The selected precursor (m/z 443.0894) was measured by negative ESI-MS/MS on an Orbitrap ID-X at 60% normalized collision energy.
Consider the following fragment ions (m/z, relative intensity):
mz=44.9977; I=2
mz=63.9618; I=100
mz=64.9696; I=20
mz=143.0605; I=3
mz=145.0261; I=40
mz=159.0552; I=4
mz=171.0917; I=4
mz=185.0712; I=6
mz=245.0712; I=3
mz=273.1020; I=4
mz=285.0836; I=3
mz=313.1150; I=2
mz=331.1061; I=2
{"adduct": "[M+HCOO]-", "formula": "C18H17F3N2O3S", "precursor_ion": "C19H18F3N2O5S-", "fragments": "64.9696 HO2S-, 63.9618 O2S-", "smiles": "C1CCN(c2ccc(NC(=O)c3ccccc3C(F)(F)F)cc2)S(=O)(=O)C1"}
